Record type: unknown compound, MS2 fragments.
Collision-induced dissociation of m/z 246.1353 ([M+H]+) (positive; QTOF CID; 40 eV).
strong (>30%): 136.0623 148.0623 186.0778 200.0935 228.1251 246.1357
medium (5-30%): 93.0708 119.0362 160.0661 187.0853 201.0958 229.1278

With [M+H]+ as the ion type, we get M = 246.1353 - 1.0073 = 245.1280.
Accurate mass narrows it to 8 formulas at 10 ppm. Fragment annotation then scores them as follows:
C12H15N5O +1.5 ppm, 84%
C12H23NS2 +3.4 ppm, 0%
C10H20N3O2P -5.3 ppm, 2%
C7H15F4N5 +6.8 ppm, 36%
C11H19NO5 +6.9 ppm, 0%
A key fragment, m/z 228.1251, matches C12H14N5+ derived from C12H15N5O and has no counterpart in C7H15F4N5.
Assigned: C12H15N5O; ppm error +1.5; rings + double bonds 8.
Given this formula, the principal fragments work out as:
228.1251 C12H14N5+, loss of water (H2O)
200.0935 C10H10N5+, loss of C2H6O
186.0778 C9H8N5+, loss of C3H8O
148.0623 C6H6N5+, loss of C6H10O
136.0623 C5H6N5+, loss of C7H10O; protonated adenine
The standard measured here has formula C12H15N5O and structure OC1CCC2CCN(c3ncnc4nc[nH]c34)C12.
